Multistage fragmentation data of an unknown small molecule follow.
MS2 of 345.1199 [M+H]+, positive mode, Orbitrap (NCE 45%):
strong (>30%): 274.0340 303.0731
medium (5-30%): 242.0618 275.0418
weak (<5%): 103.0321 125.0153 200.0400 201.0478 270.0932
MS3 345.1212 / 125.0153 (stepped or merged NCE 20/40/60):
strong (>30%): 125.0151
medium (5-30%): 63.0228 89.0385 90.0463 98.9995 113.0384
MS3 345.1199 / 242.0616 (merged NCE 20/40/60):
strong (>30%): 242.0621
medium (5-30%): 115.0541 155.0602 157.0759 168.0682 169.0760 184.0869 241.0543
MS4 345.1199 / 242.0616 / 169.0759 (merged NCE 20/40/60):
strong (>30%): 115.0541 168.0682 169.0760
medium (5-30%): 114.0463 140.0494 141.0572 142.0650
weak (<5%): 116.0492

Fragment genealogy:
C17H21N4S2+, minus C5H11S gives C12H10N4S+
Formula	C17H20N4S2
Smiles	c1(-c2ccccc2)cc(-c2nnc(SC(C)C)n2CC)c(N)s1
